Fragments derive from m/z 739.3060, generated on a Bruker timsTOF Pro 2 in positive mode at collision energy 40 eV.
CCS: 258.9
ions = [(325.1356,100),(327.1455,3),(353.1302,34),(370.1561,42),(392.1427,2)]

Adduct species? [2M+H]+
Which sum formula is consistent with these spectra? C20H20FN3O3
Precursor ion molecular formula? C40H41F2N6O6+
